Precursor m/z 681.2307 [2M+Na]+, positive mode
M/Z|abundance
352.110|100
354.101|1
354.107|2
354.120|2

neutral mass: 329.1209
formula: C14H20FN3O3S
instrument: Bruker timsTOF Pro 2
collision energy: 20/40/60 eV combined
ccs: 247.5
